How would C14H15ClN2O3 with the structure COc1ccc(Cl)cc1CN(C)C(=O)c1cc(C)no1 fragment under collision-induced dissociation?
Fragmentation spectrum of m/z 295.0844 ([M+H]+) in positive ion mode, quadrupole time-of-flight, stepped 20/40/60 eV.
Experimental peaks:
89.039 16
91.055 4
99.000 10
110.024 4
125.016 80
127.032 7
153.067 4
155.027 100
Collision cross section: 165.3
